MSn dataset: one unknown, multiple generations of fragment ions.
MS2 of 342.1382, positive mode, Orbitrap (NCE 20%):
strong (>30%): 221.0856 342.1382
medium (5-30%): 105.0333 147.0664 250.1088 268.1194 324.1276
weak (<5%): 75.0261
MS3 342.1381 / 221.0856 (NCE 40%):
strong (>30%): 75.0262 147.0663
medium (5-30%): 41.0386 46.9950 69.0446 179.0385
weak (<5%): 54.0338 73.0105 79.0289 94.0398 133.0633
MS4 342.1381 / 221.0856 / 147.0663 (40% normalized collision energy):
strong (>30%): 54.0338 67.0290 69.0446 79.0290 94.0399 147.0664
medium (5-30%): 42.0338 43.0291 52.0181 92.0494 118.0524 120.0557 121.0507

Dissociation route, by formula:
C17H20N5OS+, minus C7H7NO gives C10H13N4S+, minus C3H6S gives C7H7N4+
adduct: [M+H]+
formula: C17H19N5OS
smiles: CC(C)Sc1ccc2nnc(CCNC(=O)c3ccccc3)n2n1
